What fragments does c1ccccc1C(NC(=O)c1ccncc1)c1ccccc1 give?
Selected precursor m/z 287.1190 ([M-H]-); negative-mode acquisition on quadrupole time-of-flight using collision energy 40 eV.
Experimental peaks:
# MAJOR
102.035 [C7H4N-] 78.035 [C5H4N-]
# MODERATE
77.040 [C6H5-]
Ion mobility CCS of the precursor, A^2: 183.8
